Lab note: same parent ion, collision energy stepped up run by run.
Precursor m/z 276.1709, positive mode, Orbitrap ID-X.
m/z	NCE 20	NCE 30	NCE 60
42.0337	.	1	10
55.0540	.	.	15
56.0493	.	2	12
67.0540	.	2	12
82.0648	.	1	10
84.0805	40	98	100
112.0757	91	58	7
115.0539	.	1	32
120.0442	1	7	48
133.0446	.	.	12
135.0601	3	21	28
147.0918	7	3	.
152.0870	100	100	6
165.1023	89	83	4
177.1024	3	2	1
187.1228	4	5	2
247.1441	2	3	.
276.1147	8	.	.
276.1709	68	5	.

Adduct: [M+H]+
Fragments: 165.1023 C9H13N2O+, 120.0442 C7H6NO+, 112.0757 C6H10NO+, 84.0805 C5H10N+, 67.0540 C5H7+, 56.0493 C3H6N+, 55.0540 C4H7+
Formula: C15H21N3O2
Smiles: CCNC(=O)c1ccc(NC(=O)C2(C)CCNC2)cc1
